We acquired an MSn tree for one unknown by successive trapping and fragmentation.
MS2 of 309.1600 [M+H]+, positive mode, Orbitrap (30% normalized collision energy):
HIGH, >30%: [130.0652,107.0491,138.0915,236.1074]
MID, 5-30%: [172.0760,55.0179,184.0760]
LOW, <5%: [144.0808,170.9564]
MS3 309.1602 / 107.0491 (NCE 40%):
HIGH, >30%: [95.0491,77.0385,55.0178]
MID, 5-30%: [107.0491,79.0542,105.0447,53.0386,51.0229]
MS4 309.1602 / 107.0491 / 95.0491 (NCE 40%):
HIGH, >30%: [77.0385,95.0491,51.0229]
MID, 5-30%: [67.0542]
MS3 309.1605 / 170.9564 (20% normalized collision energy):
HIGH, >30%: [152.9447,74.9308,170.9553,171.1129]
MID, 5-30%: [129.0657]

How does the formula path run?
C19H21N2O2+, minus C12H14N2O gives C7H7O+, minus C gives C6H7O+
Q: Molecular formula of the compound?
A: C19H20N2O2
Q: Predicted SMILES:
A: CN(Cc1cccc(O)c1)C(=O)CCc1c[nH]c2ccccc12
